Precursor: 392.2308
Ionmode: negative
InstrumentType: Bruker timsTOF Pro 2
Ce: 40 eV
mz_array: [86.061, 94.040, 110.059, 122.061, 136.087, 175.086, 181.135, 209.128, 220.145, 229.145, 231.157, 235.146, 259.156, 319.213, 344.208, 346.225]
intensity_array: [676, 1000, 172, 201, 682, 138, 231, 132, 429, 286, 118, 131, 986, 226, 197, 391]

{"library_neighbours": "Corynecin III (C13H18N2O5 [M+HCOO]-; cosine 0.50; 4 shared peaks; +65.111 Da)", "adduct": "[M+HCOO]-", "neutral_mass": "347.2321", "formula": "C18H29N5O2", "fragments": "259.156 C14H19N4O-, 136.087 C7H10N3-, 94.040 C4H4N3-", "groups": "amide, piperidine", "smiles": "CC(C)Nc1nnccc1C(=O)N1CCCC(CNC(=O)C(C)C)C1"}
